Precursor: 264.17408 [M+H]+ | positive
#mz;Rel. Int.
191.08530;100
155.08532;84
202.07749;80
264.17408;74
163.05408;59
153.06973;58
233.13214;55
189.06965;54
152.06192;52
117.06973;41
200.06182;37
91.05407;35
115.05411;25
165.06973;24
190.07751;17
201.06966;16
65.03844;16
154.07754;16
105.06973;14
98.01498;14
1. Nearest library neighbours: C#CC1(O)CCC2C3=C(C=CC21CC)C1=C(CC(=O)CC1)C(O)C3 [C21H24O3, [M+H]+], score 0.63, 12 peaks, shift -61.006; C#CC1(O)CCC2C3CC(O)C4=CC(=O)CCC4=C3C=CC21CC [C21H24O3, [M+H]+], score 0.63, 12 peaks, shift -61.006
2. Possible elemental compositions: C11H25N3O2S (+0.2 ppm), C9H19F2N7 (-0.7 ppm), C19H21N (-2.3 ppm)
3. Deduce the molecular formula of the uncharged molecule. C19H21N
4. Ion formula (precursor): C19H22N+
5. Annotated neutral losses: CH5N (methylamine) to 233.13214
6. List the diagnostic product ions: 91.05407 = benzyl/tropylium
7. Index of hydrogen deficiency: 10
8. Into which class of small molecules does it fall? Benzenoids > Dibenzocycloheptenes
9. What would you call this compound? protriptyline
10. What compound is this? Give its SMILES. C(CCC1c2ccccc2C=Cc2ccccc21)NC
11. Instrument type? Orbitrap ID-X, MSn scans merged into one pseudo-MS2
12. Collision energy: stepped or merged NCE 20/30/40/60
